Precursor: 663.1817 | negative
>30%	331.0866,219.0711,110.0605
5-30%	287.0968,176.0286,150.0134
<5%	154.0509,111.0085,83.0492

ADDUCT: [2M-H]-
FORMULA: C15H16N4O3S
GROUPS: carboxylic acid; amide; piperazine; thiophene; pyrimidine
SMILES: O=C(O)C1CC1C(=O)N1CCN(c2ncnc3sccc23)CC1
INSTRUMENT: Bruker timsTOF Pro 2
COLLISION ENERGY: 60 eV
CCS: 233.0
